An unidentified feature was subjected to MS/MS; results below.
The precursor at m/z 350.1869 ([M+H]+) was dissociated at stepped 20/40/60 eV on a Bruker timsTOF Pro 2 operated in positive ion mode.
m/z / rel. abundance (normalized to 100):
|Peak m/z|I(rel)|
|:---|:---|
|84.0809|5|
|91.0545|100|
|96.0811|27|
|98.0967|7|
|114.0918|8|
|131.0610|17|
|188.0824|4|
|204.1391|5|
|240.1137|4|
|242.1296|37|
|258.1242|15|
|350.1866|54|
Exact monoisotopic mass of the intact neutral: 349.1790
PRECURSOR_FORMULA: C21H24N3O2+
Note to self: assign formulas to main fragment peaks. 258.1242 C14H16N3O2+; 242.1296 C14H16N3O+; 131.0610 C8H7N2+; 96.0811 C6H10N+; 91.0545 C7H7+
Peak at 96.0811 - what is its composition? C6H10N+
Losses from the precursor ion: C7H8 (toluene) to 258.1242
Characteristic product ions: 91.0545 = benzyl/tropylium, 84.0809 = tetrahydropyridinium (piperidine type)
Elemental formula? C21H23N3O2
Total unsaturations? 12
Predicted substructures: amide, tertiary amine, nitrile, benzene ring, piperidine
2D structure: N#Cc1ccccc1NC(=O)CN1CCC(OCc2ccccc2)CC1
What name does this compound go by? 2-[4-(benzyloxy)piperidin-1-yl]-N-(2-cyanophenyl)acetamide
